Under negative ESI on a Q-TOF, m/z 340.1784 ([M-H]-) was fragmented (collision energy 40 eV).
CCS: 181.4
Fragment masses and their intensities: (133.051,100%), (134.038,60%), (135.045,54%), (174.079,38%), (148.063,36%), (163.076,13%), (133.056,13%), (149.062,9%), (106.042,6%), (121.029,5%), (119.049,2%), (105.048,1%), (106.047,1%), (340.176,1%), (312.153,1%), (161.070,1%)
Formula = C18H23N5O2
Smiles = CCOc1cc(CCCNc2ccc3nnc(C)n3n2)ccc1OC
